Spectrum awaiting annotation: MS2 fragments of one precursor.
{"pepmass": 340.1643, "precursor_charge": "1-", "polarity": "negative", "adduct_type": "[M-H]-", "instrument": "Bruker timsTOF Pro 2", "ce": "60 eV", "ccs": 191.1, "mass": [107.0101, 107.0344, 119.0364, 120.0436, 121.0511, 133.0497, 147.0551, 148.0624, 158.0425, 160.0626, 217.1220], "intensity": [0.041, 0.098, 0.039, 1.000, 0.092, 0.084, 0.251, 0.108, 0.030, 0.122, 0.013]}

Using [M-H]-, the arithmetic 340.1643 + 1.0073 gives 341.1716 Da for M.
40 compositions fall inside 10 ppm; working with C15H19N9O (+0.9 ppm; RDBE 11).
Working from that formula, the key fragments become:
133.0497 C6H5N4-, loss of C9H13N5O
121.0511 C5H5N4-, loss of C10H13N5O
107.0344 C4H3N4-, loss of C11H15N5O
107.0101 C4HN3O-, loss of C11H17N6
Putative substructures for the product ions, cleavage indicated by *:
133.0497 *c1cncc2nc(C)nn12
121.0511 *c1nc2cncc(*)n2n1
107.0101 *C(=O)Nc1cnn(*)c1
Compound: Cc1nc2cncc(N3CCN(C(=O)Nc4cnn(C)c4)CC3)n2n1; Formula: C15H19N9O
